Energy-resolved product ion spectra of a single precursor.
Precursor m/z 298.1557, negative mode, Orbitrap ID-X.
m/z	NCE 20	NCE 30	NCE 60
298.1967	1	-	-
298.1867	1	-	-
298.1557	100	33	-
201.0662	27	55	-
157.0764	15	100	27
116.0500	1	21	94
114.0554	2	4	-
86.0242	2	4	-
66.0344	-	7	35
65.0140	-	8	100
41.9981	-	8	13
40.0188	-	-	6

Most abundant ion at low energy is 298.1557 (C17H20N3O2-); at high energy it is 65.0140 (C3HN2-).
1. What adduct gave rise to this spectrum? [M-H]-
2. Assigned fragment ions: 157.0764 C10H9N2-; 66.0344 C4H4N-; 65.0140 C3HN2-; 41.9981 CNO-
3. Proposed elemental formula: C17H21N3O2
4. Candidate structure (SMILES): CCC1CN(C(=O)c2cc(Cc3ccccc3)[nH]n2)CCO1
